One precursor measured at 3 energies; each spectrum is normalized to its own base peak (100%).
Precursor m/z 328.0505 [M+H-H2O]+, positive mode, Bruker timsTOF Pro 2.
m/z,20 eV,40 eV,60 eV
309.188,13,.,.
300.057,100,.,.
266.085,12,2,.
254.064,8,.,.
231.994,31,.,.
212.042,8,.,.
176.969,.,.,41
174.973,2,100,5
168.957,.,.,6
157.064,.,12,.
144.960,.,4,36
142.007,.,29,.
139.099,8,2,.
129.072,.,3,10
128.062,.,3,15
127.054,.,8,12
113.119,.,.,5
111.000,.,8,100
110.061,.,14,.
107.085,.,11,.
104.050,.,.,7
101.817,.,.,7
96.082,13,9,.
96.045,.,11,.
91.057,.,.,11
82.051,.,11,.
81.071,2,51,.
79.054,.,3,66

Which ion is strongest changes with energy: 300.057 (C14H16Cl2NO2+) at the low end, 111.000 (C6H4Cl+) at the high end.
Question: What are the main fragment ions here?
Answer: 300.057 C14H16Cl2NO2+, 174.973 C7H5Cl2O+, 144.960 C6H3Cl2+, 111.000 C6H4Cl+, 110.061 C6H8NO+, 96.082 C6H10N+, 96.045 C5H6NO+, 81.071 C6H9+
Question: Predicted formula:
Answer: C15H17Cl2NO4
Question: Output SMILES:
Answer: O=C(COc1ccc(Cl)cc1Cl)NCC1(C(=O)O)CCCC1
